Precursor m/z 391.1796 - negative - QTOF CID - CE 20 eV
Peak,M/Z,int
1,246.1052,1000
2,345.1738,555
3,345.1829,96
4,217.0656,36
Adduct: [M+HCOO]-
Suggest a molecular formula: C18H23FN4O2
Interpreted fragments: 345.1738 C18H22FN4O2-; 246.1052 C13H13FN3O-
Substructures: amide, benzene ring, pyrazole, aryl fluoride
What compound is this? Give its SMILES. CCN(CC(=O)NC(C)(C)C)C(=O)c1ccc(-n2cccn2)c(F)c1
